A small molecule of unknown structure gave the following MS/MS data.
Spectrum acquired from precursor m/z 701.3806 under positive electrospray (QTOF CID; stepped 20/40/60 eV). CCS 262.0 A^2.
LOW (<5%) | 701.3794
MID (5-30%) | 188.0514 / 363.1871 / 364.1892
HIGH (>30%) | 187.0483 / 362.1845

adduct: [2M+Na]+
neutral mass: 339.1947
precursor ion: C40H50N6NaO4+
fragments: 362.1845 C20H25N3NaO2+, 187.0483 C8H8N2NaO2+
formula: C20H25N3O2
groups: urea, benzene ring, pyridine
smiles: Cc1ccn(C)c(=O)c1NC(=O)N1CCc2c(cccc2C(C)C)C1
